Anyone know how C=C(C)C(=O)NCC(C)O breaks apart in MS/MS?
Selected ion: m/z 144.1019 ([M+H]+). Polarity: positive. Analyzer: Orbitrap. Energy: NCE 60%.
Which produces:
strong (>30%): 41.0385 [C3H5+]
medium (5-30%): 58.0650 [C3H8N+] 69.0333 [C4H5O+]
weak (<5%): 42.0338 [C2H4N+] 43.0416 [C2H5N+]
